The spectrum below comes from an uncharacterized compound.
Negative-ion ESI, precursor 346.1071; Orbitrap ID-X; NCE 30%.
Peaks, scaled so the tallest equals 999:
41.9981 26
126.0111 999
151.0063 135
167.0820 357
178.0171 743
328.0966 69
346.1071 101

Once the [M-H]- adduct is accounted for, M = 346.1071 + 1.0073 = 347.1144 Da.
With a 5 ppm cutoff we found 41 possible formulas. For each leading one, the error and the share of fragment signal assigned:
C14H14FN7O3 +0.5 ppm, 100%
C15H18N5O3P -1.0 ppm, 100%
C16H18ClN5O2 -1.5 ppm, 100%
C11H15F2N7O4 -2.8 ppm, 100%
C17H13N7O2 +3.8 ppm, 100%
Fragments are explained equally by C16H18ClN5O2 and C17H13N7O2; identified formula C16H18ClN5O2 (-1.5 ppm, RDBE 10).
MS2 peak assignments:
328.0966 C16H15ClN5O-, loss of water (H2O)
178.0171 C8H5ClN3-, loss of C8H12N2O2
167.0820 C8H11N2O2-, loss of C8H6ClN3
Annotation: c1cc(-n2ncc(C(=O)NC3(C(N)=O)CCCCC3)n2)ccc1Cl, C16H18ClN5O2
